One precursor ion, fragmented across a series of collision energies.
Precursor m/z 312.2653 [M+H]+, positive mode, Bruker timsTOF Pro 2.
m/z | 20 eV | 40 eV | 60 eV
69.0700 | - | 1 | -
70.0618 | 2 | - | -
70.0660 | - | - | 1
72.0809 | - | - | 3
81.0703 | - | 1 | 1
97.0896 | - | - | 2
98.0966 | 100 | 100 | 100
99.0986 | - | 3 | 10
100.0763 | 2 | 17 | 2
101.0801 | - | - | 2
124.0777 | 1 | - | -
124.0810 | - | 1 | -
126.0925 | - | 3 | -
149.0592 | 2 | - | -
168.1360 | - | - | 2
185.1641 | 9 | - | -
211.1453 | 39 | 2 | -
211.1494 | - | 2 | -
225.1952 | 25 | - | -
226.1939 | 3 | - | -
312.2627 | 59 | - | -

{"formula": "C17H33N3O2", "smiles": "CCC(CC)CNC(=O)N1CCC(CN2CCOCC2)CC1"}
